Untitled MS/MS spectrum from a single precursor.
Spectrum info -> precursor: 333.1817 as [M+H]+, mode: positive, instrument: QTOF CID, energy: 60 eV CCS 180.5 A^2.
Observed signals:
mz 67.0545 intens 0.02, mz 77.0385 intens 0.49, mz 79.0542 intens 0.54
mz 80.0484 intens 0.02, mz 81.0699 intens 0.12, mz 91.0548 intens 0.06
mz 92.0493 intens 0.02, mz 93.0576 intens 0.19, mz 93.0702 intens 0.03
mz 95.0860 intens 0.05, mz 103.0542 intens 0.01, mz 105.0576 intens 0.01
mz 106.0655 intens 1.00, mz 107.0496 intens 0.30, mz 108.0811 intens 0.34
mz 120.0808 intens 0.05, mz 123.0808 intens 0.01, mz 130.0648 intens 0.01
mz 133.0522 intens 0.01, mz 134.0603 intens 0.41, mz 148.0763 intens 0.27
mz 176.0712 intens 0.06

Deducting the [M+H]+ adduct from the precursor gives 333.1817 - 1.0073 = 332.1744 Da.
Only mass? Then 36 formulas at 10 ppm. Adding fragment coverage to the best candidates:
C18H24N2O4 +2.5 ppm, 98%
C16H21FN6O -5.0 ppm, 98%
C11H21FN8O3 +7.1 ppm, 98%
Rather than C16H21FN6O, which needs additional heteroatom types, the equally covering C18H24N2O4 is selected (+2.5 ppm, RDBE 8).
The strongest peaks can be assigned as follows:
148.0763 C9H10NO+, loss of C9H15NO3
134.0603 C8H8NO+, loss of C10H17NO3
108.0811 C7H10N+, loss of C11H15NO4
107.0496 C7H7O+, loss of C11H18N2O3
106.0655 C7H8N+, loss of C11H17NO4
79.0542 C6H7+, loss of C12H18N2O4
77.0385 C6H5+, loss of C12H20N2O4; phenyl
Structural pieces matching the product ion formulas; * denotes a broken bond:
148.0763 *c1cccc(NC(C)=O)c1C
106.0655 *Nc1cccc(*)c1C
79.0542 *C1(*)CCCCC1
In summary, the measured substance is CC(=O)Nc1cccc(C(=O)NC2(CC(=O)O)CCCCC2)c1C, of composition C18H24N2O4.
